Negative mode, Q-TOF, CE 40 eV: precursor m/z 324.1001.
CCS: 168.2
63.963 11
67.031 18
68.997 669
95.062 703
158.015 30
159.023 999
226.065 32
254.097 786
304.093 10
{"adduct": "[M-H]-", "formula": "C12H18F3N3O2S", "precursor_ion": "C12H17F3N3O2S-", "fragments": "254.097 C11H16N3O2S-; 226.065 C9H12N3O2S-; 159.023 C5H7N2O2S-; 68.997 CF3-", "groups": "sulfonamide, pyrazole, trifluoromethyl", "smiles": "CCn1cc(S(=O)(=O)NC(C2CCCC2)C(F)(F)F)cn1"}
